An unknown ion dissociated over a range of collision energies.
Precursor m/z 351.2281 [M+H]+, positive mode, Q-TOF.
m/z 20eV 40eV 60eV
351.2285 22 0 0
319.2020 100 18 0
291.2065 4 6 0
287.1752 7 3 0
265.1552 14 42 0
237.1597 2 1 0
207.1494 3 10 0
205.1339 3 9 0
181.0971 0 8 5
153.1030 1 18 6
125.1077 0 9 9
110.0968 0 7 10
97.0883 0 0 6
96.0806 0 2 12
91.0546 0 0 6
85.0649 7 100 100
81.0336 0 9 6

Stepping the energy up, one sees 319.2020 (C18H27N2O3+) lose its lead to 85.0649 (C5H9O+).
1. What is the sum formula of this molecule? C19H30N2O4
2. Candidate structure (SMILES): COC(C(=O)N1CC2CCCN(C(=O)C(OC)C3CC3)C2C1)C1CC1
